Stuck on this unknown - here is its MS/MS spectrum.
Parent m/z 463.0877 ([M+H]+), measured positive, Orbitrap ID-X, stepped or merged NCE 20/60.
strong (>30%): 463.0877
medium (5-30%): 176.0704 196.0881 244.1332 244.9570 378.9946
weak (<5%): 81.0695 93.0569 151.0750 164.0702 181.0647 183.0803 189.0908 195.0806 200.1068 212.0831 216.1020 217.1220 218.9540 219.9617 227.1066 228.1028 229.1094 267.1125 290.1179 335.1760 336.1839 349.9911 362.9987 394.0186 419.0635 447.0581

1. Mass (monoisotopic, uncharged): 462.0804
2. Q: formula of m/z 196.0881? C14H12O+
3. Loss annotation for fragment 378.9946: C6H12
4. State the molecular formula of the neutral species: C21H23IN2O2
5. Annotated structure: c12cc(OC)c(OC)cc1CC1(CCCC1)N=C2Nc1ccc(I)cc1
